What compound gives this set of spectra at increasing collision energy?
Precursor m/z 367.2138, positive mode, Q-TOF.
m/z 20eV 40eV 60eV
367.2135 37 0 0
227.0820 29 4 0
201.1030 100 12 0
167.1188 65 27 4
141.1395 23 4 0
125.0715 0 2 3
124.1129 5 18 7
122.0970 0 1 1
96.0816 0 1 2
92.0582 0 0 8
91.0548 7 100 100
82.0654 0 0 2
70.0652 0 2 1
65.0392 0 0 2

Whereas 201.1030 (C12H13N2O+) is the most intense fragment under gentle conditions, 91.0548 (C7H7+) prevails under harsh ones.
{"adduct": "[M+H]+", "formula": "C21H26N4O2", "smiles": "O=C(Nc1cccn(Cc2ccccc2)c1=O)NC1CCN(C2CC2)CC1"}
